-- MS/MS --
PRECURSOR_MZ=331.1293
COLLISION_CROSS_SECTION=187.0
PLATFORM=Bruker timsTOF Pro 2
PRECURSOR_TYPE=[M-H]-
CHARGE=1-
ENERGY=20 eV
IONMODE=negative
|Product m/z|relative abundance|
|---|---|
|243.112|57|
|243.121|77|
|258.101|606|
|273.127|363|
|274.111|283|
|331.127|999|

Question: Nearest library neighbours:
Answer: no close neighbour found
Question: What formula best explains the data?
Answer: C17H20N2O5
Question: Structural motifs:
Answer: amide, methoxy, benzene ring, furan
Question: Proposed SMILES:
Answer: c1c(C(=O)NC(C)Cc2ccco2)ccc(OCC(N)=O)c1OC
Question: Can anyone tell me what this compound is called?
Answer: 4-(carbamoylmethoxy)-N-[1-(furan-2-yl)propan-2-yl]-3-methoxybenzamide
